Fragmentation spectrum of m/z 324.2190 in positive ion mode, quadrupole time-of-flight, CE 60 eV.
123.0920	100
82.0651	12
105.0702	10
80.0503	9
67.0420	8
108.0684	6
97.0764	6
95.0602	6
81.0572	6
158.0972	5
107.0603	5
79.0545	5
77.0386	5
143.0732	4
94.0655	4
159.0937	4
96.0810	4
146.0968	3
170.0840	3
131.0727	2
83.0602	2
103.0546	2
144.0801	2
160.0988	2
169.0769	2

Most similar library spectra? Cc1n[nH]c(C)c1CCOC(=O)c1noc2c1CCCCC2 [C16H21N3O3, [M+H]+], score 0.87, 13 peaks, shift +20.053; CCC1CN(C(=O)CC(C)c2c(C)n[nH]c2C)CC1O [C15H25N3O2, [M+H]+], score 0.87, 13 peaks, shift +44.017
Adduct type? [M+H]+
Identify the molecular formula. C19H25N5
Which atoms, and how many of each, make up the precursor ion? C19H26N5+
Can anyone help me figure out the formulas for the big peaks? 123.0920 C7H11N2+; 108.0684 C6H8N2+; 107.0603 C6H7N2+; 105.0702 C8H9+; 97.0764 C5H9N2+; 95.0602 C5H7N2+; 80.0503 C5H6N+; 77.0386 C6H5+
Structure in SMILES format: Cc1ccc(C)c(-n2ncc(NC(C)c3cc(C)n(C)n3)c2C)c1
